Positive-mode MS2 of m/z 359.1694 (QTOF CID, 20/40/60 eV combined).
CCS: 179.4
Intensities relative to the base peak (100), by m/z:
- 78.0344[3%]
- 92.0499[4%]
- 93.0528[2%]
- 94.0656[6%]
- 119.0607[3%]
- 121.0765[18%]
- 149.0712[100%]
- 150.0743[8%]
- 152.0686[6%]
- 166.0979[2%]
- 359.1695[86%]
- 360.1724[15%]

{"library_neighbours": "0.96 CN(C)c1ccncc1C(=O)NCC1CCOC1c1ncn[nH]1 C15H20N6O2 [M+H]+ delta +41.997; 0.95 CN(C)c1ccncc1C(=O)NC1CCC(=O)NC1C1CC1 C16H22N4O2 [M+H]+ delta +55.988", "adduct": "[M+H]+", "candidate_formulas": "C16H21F3N4O2 (+1.3 ppm), C12H23N8O3P (-2.7 ppm), C14H23FN6O2S (+9.5 ppm); 69 CHNOPSFCl formulas within 10 ppm", "formula": "C16H21F3N4O2", "groups": "amide; pyridine; piperidine; trifluoromethyl", "smiles": "CC(=O)N1CC(NC(=O)c2cnccc2N(C)C)CCC1C(F)(F)F"}
